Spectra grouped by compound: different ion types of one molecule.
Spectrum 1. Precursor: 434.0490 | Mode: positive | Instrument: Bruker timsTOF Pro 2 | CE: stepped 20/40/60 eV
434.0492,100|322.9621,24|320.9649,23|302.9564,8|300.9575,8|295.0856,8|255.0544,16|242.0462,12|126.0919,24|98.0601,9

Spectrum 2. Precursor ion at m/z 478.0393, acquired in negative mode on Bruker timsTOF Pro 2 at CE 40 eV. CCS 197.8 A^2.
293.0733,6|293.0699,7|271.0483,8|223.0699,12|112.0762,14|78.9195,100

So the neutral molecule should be 433.0417 from 434.0490 as [M+H]+, 433.0411 from 478.0393 as [M+HCOO]-.
formula: C17H16BrF4N3O
fragments: from the [M+H]+ precursor, 320.9649 C11H6BrF4N2+; 255.0544 C12H7F4N2+; 242.0462 C11H6F4N2+; 126.0919 C7H12NO+; 98.0601 C5H8NO+
smiles: CC(=O)NC1CCN(c2cc(C(F)(F)F)nc3c(F)cc(Br)cc23)CC1
name: N-{1-[6-bromo-8-fluoro-2-(trifluoromethyl)quinolin-4-yl]piperidin-4-yl}acetamide
